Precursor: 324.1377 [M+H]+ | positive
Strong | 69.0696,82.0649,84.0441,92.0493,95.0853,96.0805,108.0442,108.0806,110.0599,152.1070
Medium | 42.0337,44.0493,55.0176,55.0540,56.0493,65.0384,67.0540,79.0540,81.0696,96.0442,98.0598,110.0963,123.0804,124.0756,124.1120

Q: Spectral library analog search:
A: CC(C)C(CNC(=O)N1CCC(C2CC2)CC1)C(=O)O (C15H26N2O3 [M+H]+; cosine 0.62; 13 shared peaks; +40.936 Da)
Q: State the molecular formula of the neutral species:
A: C15H21N3O3S
Q: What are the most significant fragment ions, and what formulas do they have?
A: 152.1070 C9H14NO+, 110.0599 C6H8NO+, 108.0806 C7H10N+, 108.0442 C6H6NO+, 96.0805 C6H10N+, 84.0441 C4H6NO+, 82.0649 C5H8N+, 69.0696 C5H9+
Q: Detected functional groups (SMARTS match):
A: amide; secondary amine; sulfonamide; pyridine; piperidine
Q: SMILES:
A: O=C(NS(=O)(=O)Cc1ccccn1)C1CC1C1CCNCC1
Q: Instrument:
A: Orbitrap ID-X
Q: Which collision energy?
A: 60% (normalized)
